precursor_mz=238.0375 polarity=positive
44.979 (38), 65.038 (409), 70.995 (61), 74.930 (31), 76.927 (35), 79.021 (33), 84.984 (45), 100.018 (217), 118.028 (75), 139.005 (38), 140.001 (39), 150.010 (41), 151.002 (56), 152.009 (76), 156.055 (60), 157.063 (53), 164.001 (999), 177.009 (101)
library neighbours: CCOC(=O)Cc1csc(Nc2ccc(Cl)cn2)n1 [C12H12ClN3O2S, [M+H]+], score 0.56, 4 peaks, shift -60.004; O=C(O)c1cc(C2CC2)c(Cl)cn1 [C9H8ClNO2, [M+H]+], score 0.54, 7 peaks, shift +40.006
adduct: [M+H]+
formula: C10H8ClN3O2
precursor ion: C10H9ClN3O2+
fragments: 177.009 C8H4ClN3+, 164.001 C7H3ClN3+, 156.055 C9H6N3+
smiles: O=C(O)c1cc(C2CC2)nc2c(Cl)cnn12
instrument: Orbitrap ID-X
collision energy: 60% (normalized)
